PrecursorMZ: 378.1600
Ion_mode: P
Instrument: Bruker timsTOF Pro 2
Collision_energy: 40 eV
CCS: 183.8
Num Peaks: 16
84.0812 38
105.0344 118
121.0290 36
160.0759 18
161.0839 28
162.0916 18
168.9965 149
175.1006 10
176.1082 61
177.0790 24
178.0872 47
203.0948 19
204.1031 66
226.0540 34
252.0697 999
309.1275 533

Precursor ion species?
[M+H]+
exact_mass_neutral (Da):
377.1522
Molecular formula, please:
C17H23N5O3S
Write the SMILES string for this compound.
O=C(NCCCn1ccnn1)c1cccc(S(=O)(=O)N2CCCCC2)c1
Exam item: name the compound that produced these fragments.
3-(piperidine-1-sulfonyl)-N-[3-(1H-1,2,3-triazol-1-yl)propyl]benzamide
